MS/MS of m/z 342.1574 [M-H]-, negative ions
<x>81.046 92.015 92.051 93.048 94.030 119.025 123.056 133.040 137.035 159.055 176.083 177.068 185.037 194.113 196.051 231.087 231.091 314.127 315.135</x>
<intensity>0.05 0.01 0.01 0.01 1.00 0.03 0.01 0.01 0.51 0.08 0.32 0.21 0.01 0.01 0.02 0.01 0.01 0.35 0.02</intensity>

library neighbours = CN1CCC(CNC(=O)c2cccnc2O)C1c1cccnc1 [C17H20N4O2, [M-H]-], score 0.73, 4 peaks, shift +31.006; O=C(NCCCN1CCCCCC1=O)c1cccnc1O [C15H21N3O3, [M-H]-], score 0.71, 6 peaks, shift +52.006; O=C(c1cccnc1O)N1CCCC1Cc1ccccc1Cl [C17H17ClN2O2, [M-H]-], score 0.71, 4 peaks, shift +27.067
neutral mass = 343.1644
formula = C17H21N5O3
fragments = 314.127 C15H16N5O3-, 177.068 C9H9N2O2-, 176.083 C9H10N3O-, 159.055 C9H7N2O-, 137.035 C6H5N2O2-, 119.025 C6H3N2O-, 94.030 C5H4NO-, 81.046 C4H5N2-
neutral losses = C2H4 (ethylene) to 314.127
smiles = CCOc1ncccc1C(=O)NC1CCC(=O)NC1c1ccnn1C
instrument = Bruker timsTOF Pro 2
collision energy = 40 eV
ccs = 182.6
